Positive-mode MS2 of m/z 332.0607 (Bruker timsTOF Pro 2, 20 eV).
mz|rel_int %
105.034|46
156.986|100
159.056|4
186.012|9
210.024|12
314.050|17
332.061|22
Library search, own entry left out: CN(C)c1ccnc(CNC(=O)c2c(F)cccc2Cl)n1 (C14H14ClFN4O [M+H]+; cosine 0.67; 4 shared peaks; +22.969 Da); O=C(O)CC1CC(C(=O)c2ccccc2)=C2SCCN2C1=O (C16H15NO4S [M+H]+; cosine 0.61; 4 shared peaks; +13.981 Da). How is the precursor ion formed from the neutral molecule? [M+H]+. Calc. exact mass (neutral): 331.0524. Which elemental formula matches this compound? C16H11ClFN3O2. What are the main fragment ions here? 314.050 C16H10ClFN3O+, 210.024 C9H6ClFN3+, 186.012 C8H6ClFNO+, 156.986 C7H3ClFO+, 105.034 C7H5O+. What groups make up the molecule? amide; benzene ring; aryl fluoride; aryl chloride. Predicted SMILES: O=C(NCc1noc(-c2ccccc2)n1)c1cc(Cl)ccc1F. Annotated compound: 5-chloro-2-fluoro-N-[(5-phenyl-1,2,4-oxadiazol-3-yl)methyl]benzamide.
